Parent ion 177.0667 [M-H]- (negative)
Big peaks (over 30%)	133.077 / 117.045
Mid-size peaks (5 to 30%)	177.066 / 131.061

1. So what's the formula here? C9H10N2O2
2. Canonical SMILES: O=C(O)C1CCc2ncncc2C1
3. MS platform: Orbitrap ID-X
4. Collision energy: NCE 30
